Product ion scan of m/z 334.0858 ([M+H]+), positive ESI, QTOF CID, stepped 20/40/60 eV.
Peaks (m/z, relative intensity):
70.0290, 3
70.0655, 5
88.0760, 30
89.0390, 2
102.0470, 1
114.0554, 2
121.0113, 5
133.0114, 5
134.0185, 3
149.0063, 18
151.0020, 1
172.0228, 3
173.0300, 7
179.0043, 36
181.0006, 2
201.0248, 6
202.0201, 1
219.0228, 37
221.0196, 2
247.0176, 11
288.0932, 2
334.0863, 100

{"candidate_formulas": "C15H15N3O4S (+0.6 ppm), C11H22F2NO2PS2 (-3.7 ppm), C14H18F2NO2PS (+6.4 ppm); 77 CHNOPSFCl formulas within 10 ppm", "formula": "C15H15N3O4S", "neutral_losses": "C4H9NO (morpholine) to 247.0176", "smiles": "O=C(Cc1nc(-c2ccc([N+](=O)[O-])cc2)cs1)N1CCOCC1"}
